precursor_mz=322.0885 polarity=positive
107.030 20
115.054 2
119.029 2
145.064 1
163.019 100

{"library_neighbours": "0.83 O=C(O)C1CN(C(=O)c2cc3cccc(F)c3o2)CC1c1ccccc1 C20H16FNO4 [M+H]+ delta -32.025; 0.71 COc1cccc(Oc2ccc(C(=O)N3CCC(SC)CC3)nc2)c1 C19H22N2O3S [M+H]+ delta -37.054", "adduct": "[M+H-NH3]+", "candidate_formulas": "C12H21ClFN4O2P (+0.9 ppm), C19H15FN2O3 (+3.3 ppm), C9H13F3N8O3 (+4.4 ppm), C8H17F3N4O7 (+8.4 ppm), C17H15ClN6 (+9.2 ppm); 82 CHNOPSFCl formulas within 10 ppm", "formula": "C19H15FN2O3", "fragments": "163.019 C9H4FO2+, 107.030 C7H4F+", "smiles": "NC(=O)C1Cc2ccccc2CN1C(=O)c1cc2cc(F)ccc2o1", "instrument": "Bruker timsTOF Pro 2", "collision_energy": "40 eV", "ccs": "177.6"}
